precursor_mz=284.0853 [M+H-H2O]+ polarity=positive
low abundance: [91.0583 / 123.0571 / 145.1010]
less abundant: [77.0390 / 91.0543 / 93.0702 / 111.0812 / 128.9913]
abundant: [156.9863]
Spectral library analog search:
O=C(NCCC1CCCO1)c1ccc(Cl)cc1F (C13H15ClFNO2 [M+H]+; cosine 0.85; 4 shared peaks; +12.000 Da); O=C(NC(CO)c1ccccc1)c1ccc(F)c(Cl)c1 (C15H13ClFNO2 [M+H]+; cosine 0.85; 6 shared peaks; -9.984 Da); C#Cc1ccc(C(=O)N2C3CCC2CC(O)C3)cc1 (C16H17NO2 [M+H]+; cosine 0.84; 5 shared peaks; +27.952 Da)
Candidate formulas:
C14H17ClFNO3 (+1.6 ppm), C11H18ClF2NO4 (-2.2 ppm), C13H17FNO4P (+2.2 ppm), C9H18Cl2FN5O (+4.5 ppm), C11H15N3O7 (-8.0 ppm); 45 CHNOPSFCl formulas within 10 ppm
Write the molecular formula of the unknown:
C14H17ClFNO3
Diagnostic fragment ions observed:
77.0390 = phenyl
Molecular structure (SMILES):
c1(C(=O)NCC(CC(C)C)C(=O)O)cccc(F)c1Cl
MS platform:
Bruker timsTOF Pro 2
Collision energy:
40 eV
CCS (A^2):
164.9
